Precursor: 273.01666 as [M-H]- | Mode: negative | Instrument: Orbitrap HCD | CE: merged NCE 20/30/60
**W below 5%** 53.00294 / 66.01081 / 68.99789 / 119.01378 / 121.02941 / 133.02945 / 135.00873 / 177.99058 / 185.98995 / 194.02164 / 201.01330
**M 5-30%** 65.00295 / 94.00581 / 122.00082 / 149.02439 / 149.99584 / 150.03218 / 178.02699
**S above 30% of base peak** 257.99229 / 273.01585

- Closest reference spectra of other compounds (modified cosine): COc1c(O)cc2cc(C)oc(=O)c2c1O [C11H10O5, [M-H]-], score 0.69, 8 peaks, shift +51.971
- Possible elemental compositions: C9H13ClF2O3S (-1.0 ppm), C10H11O7P (-1.1 ppm), C11H11ClO6 (-1.7 ppm), C10H6ClF3N4 (+2.3 ppm), C8H3ClN10 (+3.2 ppm); 28 CHNOPSFCl formulas within 5 ppm
- Elemental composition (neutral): C11H11ClO6
- What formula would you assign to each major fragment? 257.99229 C10H7ClO6-; 149.99584 C7H2O4-; 65.00295 C4HO-
- Parent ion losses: CH3 (a methyl radical) to 257.99229
- Which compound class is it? Benzenoids > Benzene and substituted derivatives > Benzoic acids and derivatives
- Proposed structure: COc1c(O)c(Cl)c2c(c1O)C(=O)OC(C)C2O
- Any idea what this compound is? 5-chloro-4,6,8-trihydroxy-7-methoxy-3-methyl-3,4-dihydroisochromen-1-one
